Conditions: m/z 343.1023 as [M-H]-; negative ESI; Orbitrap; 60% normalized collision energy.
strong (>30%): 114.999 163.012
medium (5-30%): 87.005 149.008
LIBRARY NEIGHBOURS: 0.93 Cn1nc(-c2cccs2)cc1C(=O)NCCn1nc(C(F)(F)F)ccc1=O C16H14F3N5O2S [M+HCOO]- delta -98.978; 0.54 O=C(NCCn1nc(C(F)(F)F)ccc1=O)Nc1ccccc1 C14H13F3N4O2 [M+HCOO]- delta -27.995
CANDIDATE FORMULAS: C14H15F3N4O3 (-0.1 ppm), C13H26Cl2N2O2S (+1.1 ppm), C10H19F6N2O2P (+2.2 ppm), C8H16F3N8O2P (+2.9 ppm), C11H25ClN4O2S2 (-3.4 ppm); 44 CHNOPSFCl formulas within 5 ppm
FORMULA: C14H15F3N4O3
GROUPS: amide, trifluoromethyl
SMILES: Cc1noc(C)c1CC(=O)NCCn1nc(C(F)(F)F)ccc1=O
